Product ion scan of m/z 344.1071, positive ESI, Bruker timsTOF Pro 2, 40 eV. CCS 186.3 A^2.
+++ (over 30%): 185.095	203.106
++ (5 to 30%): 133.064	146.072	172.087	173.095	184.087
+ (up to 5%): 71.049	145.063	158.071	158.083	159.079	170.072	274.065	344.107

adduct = [M+H]+
neutral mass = 343.0991
precursor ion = C17H18N3O3S+
fragments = 184.087 C11H10N3+; 172.087 C10H10N3+; 146.072 C8H8N3+
formula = C17H17N3O3S
rdbe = 11
groups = aniline nitrogen; sulfonamide; benzene ring; imidazole
smiles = O=S(=O)(Nc1ccc2[nH]c(C3CCCO3)nc2c1)c1ccccc1
